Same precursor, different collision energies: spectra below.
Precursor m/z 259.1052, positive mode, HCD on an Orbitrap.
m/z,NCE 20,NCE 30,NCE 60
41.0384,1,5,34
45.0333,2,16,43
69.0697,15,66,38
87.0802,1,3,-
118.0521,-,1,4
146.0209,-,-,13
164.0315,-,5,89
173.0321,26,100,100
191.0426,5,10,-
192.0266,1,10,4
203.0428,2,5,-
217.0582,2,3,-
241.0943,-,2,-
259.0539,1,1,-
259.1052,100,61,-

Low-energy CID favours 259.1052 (C12H14F3N2O+), whereas high-energy CID favours 173.0321 (C7H4F3N2+).
- Which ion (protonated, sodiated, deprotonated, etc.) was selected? [M+H]+
- Note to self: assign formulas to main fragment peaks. 191.0426 C7H6F3N2O+, 173.0321 C7H4F3N2+, 146.0209 C6H3F3N+, 69.0697 C5H9+, 45.0333 C2H5O+, 41.0384 C3H5+
- Molecular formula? C12H13F3N2O
- Translate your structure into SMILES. C1OC(c2cc(C(F)(F)F)ccn2)=NC1C(C)C
- Which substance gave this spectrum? (S)-4-Isopropyl-2-(4-(trifluoromethyl)pyridin-2-yl)-4,5-dihydrooxazole
